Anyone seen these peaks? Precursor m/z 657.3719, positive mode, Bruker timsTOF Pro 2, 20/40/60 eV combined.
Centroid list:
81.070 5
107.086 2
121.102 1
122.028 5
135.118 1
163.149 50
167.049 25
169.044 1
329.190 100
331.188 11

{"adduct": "[2M+H]+", "formula": "C16H28N2O3S", "smiles": "CC(NS(C)(=O)=O)C(=O)NC(C)C12CC3CC(CC(C3)C1)C2"}
